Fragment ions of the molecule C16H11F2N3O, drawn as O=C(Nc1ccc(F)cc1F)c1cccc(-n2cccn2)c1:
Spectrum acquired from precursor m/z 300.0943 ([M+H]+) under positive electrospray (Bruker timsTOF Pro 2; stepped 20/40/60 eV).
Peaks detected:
ProductMz  rel_int [%]
89.039  8
91.055  2
101.020  9
116.050  25
117.049  10
118.062  5
128.031  21
142.053  9
143.061  45
145.076  13
156.026  2
171.056  33
300.096  100
Collision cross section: 175.1
